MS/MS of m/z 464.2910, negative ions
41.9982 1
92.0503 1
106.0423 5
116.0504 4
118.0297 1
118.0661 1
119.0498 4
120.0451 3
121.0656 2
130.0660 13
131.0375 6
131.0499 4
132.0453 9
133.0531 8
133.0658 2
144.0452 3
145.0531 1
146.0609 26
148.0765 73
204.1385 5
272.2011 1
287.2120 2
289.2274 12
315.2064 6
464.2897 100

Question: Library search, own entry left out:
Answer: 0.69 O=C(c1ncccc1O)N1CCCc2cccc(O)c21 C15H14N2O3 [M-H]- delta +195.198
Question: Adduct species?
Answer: [M-H]-
Question: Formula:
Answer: C28H39N3O3
Question: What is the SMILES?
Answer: CC(C)C(CN1CCC(C)(c2cccc(O)c2)C(C)C1)NC(=O)C1Cc2ccc(O)cc2CN1
Question: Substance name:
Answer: JDTic
Question: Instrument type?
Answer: Orbitrap ID-X, MSn scans merged into one pseudo-MS2
Question: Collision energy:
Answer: stepped or merged NCE 20/40/60
